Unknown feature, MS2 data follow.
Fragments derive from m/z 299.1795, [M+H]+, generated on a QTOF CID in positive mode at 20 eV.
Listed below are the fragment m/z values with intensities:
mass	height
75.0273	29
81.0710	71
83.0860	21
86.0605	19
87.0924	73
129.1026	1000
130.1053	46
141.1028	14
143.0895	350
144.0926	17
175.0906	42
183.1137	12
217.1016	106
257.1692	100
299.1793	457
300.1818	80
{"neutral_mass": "298.1715", "precursor_ion": "C15H27N2O2S+", "fragments": "217.1016 C9H17N2O2S+; 143.0895 C8H15S+; 129.1026 C6H13N2O+", "formula": "C15H26N2O2S", "rdbe": "4", "groups": "amide; thioether; piperazine", "name": "1-(4-acetylpiperazin-1-yl)-2-[(cyclopentylmethyl)sulfanyl]propan-1-one", "smiles": "CC(=O)N1CCN(C(=O)C(C)SCC2CCCC2)CC1"}
